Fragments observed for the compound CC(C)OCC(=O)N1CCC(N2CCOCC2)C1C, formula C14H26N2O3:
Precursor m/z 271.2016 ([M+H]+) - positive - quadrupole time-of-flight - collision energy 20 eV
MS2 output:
high [30-100%]	271.2020 / 229.1552 / 142.0867
mid [5-30%]	184.1336 / 156.1384 / 154.1238 / 84.0808
low [0-5%]	201.1216 / 98.0970
CCS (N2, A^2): 166.9
